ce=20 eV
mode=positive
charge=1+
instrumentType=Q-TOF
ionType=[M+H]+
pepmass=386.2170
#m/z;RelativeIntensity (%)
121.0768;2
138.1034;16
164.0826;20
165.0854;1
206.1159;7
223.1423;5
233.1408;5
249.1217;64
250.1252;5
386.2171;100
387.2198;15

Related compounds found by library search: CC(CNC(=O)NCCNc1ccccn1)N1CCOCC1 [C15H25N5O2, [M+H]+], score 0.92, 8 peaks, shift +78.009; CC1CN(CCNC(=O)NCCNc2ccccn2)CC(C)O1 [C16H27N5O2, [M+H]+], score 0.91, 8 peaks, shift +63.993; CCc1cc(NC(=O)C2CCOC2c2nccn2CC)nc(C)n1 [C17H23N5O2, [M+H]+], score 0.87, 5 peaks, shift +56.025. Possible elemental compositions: C18H26F3N5O (+2.0 ppm), C17H37Cl2N3S (+3.1 ppm), C12H29ClFN9O2 (-5.1 ppm); 50 CHNOPSFCl formulas within 10 ppm. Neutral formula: C18H26F3N5O. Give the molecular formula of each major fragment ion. 249.1217 C11H16F3N2O+; 206.1159 C10H15F3N+; 164.0826 C8H10N3O+. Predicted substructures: tertiary amine; urea; piperidine; trifluoromethyl. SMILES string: Cc1cncc(CCNC(=O)NC2CC(N3CCC(C(F)(F)F)CC3)C2)n1.
